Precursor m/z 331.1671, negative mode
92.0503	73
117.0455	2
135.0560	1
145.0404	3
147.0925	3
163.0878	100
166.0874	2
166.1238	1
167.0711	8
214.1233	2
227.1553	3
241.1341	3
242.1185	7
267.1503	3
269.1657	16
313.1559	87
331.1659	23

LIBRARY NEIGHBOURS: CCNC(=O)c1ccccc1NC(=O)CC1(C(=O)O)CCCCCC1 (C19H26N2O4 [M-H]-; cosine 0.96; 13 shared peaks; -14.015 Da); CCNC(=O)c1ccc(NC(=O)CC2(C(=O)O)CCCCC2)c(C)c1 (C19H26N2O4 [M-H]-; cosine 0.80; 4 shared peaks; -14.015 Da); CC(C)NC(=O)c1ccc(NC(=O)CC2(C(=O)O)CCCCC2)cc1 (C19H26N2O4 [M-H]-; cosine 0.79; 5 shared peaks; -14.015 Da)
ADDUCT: [M-H]-
NEUTRAL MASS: 332.1736
FORMULA: C18H24N2O4
FRAGMENTS: 313.1559 C18H21N2O3-; 163.0878 C9H11N2O-; 92.0503 C6H6N-
NEUTRAL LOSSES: H2O (water) to 313.1559
SMILES: CCNC(=O)c1ccccc1NC(=O)CC1(C(=O)O)CCCCC1
INSTRUMENT: Bruker timsTOF Pro 2
COLLISION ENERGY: 20/40/60 eV combined
CCS: 253.0
